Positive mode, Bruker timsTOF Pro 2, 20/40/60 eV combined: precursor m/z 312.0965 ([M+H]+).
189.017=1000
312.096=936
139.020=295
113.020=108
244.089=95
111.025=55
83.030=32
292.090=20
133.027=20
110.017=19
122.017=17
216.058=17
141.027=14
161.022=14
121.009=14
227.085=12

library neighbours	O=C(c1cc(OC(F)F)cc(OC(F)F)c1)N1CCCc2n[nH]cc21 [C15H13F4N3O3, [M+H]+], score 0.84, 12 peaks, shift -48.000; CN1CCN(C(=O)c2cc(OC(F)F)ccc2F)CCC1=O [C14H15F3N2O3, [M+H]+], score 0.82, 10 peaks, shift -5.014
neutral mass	311.0882
candidate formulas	C14H12F3N3O2 (+3.4 ppm), C19H15ClFN (+4.9 ppm), C12H23ClNO2PS (+5.3 ppm), C9H13N9O2S (-6.6 ppm); 52 CHNOPSFCl formulas within 10 ppm
formula	C14H12F3N3O2
smiles	O=C(c1cc(OC(F)F)ccc1F)N1CCCc2n[nH]cc21
